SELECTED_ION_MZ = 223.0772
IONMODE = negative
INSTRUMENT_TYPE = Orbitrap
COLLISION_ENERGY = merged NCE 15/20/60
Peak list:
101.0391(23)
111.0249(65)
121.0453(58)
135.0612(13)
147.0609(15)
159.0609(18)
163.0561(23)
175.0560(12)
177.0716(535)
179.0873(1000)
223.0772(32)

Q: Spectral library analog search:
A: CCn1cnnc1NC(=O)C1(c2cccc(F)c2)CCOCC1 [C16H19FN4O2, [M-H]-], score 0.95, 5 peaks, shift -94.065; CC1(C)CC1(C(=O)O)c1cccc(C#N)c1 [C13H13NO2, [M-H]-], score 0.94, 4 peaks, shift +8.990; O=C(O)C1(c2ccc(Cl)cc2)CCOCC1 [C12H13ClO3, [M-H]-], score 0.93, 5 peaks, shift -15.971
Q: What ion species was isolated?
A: [M-H]-
Q: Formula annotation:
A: C12H13FO3
Q: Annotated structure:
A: c1c(F)cccc1C1(C(=O)O)CCOCC1
